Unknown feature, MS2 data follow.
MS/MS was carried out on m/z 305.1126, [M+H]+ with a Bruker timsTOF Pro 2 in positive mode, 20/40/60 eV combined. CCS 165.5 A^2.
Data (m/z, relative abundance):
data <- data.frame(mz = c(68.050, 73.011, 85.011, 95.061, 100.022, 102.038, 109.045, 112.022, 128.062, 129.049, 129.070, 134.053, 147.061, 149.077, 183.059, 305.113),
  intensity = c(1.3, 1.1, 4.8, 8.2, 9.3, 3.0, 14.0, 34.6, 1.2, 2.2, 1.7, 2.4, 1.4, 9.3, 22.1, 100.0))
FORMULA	C16H17FN2OS
SMILES	Cc1ncsc1CNC(=O)C1CC(c2ccc(F)cc2)C1
